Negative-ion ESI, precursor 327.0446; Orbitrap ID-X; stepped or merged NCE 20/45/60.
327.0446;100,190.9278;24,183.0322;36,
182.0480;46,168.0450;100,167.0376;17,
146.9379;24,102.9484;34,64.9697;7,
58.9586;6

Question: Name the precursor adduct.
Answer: [M-H]-
Question: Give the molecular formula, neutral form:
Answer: C16H12N2O4S
Question: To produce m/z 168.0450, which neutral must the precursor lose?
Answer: C5H5NO3S
Question: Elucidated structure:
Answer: c12cccc3c1c(ccc2S(=O)(=O)NCc1ccco1)NC3=O
